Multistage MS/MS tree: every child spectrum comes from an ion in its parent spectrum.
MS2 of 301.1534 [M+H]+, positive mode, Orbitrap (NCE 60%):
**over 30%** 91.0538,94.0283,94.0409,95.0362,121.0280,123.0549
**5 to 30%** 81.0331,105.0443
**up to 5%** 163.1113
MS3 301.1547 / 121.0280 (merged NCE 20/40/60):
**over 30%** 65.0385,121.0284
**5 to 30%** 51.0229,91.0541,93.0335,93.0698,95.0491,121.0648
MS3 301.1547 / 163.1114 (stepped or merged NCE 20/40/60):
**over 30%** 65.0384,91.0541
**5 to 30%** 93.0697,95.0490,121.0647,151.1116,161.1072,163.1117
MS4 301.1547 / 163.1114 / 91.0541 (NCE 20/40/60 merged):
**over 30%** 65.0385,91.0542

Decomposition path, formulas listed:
C17H21N2O3+, minus C6H6N2O2 gives C11H15O+, minus C4H8O gives C7H7+
{"formula": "C17H20N2O3", "smiles": "CCCCc1ccc(OCC(=O)NN=Cc2ccco2)cc1"}
